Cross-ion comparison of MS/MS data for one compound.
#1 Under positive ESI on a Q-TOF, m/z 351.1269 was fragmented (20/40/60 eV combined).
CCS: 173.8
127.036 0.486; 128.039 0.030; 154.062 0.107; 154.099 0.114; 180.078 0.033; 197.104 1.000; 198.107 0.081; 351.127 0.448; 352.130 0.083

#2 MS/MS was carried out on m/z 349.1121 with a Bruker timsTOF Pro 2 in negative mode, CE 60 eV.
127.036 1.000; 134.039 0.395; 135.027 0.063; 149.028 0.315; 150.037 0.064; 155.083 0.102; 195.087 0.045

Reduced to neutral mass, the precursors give 350.1196 from 351.1269 as [M+H]+, 350.1194 from 349.1121 as [M-H]-.
- What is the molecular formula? C16H16F2N4O3
- Major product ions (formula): from the [M-H]- precursor, 195.087 C8H11N4O2-, 134.039 C8H5FN-, 127.036 C7H5F2-
- Canonical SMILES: Nc1nnc(C23COCC2CN(C(=O)Cc2c(F)cccc2F)C3)o1
